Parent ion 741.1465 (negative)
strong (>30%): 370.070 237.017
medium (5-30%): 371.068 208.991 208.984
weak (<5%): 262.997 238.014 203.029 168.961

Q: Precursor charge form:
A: [2M-H]-
Q: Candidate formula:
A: C18H17N3O2S2
Q: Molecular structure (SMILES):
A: Cc1cccc(NC(=O)Cc2nc3sc4c(c3c(=O)[nH]2)CCCS4)c1
Q: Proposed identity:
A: N-(3-methylphenyl)-2-{3-oxo-8,10-dithia-4,6-diazatricyclo[7.4.0.0,2,7]trideca-1(9),2(7),5-trien-5-yl}acetamide
Q: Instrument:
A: Bruker timsTOF Pro 2
Q: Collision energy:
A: stepped 20/40/60 eV
Q: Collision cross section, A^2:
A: 263.8
